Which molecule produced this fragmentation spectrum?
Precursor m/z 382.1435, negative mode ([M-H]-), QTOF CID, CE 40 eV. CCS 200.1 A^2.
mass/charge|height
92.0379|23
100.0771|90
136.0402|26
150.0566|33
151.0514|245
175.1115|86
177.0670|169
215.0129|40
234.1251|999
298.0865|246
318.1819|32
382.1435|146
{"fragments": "298.0865 C12H16N3O4S-, 215.0129 C7H7N2O4S-, 100.0771 C5H10NO-", "formula": "C17H25N3O5S", "rdbe": "7", "groups": "ester, amide, methoxy, sulfonamide, pyridine, piperidine", "smiles": "COC(=O)c1ccc(S(=O)(=O)NC2CCN(C(=O)CC(C)C)CC2)cn1"}
